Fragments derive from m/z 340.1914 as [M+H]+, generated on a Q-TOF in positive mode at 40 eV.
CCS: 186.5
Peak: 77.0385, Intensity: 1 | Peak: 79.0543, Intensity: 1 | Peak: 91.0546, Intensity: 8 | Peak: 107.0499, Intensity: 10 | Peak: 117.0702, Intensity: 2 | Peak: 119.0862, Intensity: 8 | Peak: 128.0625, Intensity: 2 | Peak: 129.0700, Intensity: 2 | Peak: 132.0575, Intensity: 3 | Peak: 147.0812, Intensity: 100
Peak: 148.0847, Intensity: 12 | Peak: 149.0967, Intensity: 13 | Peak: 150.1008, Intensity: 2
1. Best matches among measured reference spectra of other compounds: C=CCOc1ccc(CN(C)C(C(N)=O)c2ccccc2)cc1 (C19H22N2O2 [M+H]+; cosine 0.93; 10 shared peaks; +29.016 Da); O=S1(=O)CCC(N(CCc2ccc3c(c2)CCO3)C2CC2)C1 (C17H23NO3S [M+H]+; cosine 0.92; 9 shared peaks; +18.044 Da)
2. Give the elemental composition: C21H25NO3
3. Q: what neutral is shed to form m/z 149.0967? C11H13NO2
4. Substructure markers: 107.0499 = hydroxybenzyl, 91.0546 = benzyl/tropylium
5. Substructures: amide, benzene ring
6. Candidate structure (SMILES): CCCOc1cccc(CC(=O)NCCc2ccc3c(c2)CCO3)c1
7. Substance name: N-[2-(2,3-dihydro-1-benzofuran-5-yl)ethyl]-2-(3-propoxyphenyl)acetamide
